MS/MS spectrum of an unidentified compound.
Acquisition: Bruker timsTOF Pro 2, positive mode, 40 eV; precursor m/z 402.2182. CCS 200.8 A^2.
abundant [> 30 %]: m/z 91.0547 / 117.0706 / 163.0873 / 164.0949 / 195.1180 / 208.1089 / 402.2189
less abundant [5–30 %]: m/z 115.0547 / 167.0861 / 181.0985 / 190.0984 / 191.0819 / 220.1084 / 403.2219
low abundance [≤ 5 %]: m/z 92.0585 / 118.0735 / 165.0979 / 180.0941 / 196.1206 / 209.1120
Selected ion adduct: [M+H]+
Which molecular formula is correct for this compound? C25H27N3O2
Putative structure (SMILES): CC(CNC(=O)c1cc(N2CCOCC2)ccn1)(c1ccccc1)c1ccccc1
Compound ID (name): N-(2,2-diphenylpropyl)-4-(morpholin-4-yl)pyridine-2-carboxamide
